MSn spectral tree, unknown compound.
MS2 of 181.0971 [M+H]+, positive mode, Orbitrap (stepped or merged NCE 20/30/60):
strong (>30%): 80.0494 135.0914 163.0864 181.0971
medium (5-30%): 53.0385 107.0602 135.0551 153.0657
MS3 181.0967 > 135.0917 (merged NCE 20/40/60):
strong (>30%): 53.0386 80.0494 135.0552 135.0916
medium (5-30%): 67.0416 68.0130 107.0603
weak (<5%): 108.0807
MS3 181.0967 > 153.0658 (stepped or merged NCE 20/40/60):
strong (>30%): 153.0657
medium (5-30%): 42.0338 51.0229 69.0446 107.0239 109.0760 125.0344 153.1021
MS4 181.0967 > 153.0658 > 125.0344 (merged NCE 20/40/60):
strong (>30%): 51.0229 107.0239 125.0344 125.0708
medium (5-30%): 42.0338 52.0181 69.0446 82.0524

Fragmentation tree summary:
C9H13N2O2+ -(CH2O2)-> C8H11N2+
C9H13N2O2+ -(C2H4)-> C7H9N2O2+ -(C2H4)-> C5H5N2O2+
Which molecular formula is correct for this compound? C9H12N2O2
Compound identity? 3-cyclopropyl-1-ethyl-1H-pyrazole-4-carboxylic acid
Please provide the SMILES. CCn1cc(C(=O)O)c(C2CC2)n1
